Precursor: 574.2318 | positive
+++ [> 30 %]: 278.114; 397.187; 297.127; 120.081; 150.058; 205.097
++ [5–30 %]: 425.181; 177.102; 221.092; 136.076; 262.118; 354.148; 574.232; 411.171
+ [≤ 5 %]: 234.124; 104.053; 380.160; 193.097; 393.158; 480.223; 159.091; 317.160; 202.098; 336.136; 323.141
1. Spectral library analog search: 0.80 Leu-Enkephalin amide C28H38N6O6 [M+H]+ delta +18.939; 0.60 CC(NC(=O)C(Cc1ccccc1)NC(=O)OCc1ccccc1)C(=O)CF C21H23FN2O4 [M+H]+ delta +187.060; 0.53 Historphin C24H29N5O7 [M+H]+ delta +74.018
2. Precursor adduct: [M+H]+
3. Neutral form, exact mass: 573.2257
4. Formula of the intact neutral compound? C27H35N5O7S
5. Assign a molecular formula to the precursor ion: C27H36N5O7S+
6. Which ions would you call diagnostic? 136.076 = tyrosine immonium, 120.081 = phenylalanine immonium
7. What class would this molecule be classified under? Carboxylic acids and derivatives / Amino acids, peptides, and analogues
8. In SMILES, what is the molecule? CSCCC(NC(=O)C(Cc1ccccc1)NC(=O)CNC(=O)CNC(=O)C(N)Cc1ccc(O)cc1)C(=O)O
9. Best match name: MET-enkephalin
10. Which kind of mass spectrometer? Orbitrap ID-X
11. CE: 20% (normalized)
